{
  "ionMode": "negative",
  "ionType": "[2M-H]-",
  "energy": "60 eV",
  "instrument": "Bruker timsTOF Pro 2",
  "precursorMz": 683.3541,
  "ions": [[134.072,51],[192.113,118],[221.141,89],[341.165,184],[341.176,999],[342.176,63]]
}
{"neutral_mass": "342.1804", "formula": "C17H22N6O2", "precursor_ion": "C34H43N12O4-", "smiles": "n1cc(C)ncc1C(=O)N1CC(c2nc(COC)n[nH]2)C(C2CC2)C1", "name": "2-[(3R,4R)-3-cyclopropyl-4-[3-(methoxymethyl)-1H-1,2,4-triazol-5-yl]pyrrolidine-1-carbonyl]-5-methylpyrazine"}
